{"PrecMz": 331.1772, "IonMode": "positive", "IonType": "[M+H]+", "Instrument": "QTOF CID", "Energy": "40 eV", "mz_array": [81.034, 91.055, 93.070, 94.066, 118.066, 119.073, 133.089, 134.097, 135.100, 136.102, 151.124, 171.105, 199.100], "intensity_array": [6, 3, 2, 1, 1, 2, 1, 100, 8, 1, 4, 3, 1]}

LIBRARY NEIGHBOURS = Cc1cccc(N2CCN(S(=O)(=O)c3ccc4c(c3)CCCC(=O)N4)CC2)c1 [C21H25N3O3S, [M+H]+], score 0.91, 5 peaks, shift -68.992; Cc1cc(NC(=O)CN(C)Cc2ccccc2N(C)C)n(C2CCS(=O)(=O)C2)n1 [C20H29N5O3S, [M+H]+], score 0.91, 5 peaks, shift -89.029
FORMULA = C17H22N4O3
SMILES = c1coc(CNC(=O)NCC(=O)NCc2cccc(N(C)C)c2)c1
